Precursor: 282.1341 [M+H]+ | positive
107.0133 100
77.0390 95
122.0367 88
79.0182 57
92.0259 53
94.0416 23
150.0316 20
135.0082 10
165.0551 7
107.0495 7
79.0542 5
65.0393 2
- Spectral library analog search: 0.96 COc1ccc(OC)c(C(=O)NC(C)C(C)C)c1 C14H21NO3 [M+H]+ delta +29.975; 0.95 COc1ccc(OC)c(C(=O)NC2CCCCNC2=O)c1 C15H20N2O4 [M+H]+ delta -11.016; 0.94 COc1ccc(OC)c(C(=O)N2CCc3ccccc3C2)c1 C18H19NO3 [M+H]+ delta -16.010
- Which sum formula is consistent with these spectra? C14H19NO5
- Detected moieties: ester, amide, methoxy, benzene ring
- Structure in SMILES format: COC(=O)C(C)(C)NC(=O)c1cc(OC)ccc1OC
- MS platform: Bruker timsTOF Pro 2
- CE: 60 eV
- CCS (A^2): 162.2
